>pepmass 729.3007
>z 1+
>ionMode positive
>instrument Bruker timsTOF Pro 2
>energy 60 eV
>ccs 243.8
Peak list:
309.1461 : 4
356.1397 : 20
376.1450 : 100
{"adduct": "[2M+Na]+", "neutral_mass": "353.1551", "formula": "C17H21F2N3O3", "rdbe": "8"}
